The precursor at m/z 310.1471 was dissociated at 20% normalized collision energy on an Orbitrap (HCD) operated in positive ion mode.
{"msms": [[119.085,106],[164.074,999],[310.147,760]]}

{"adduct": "[M+H]+", "formula": "C16H23NO3S", "smiles": "CCc1cccc(CC(=O)N2CCC(CS(C)(=O)=O)C2)c1"}
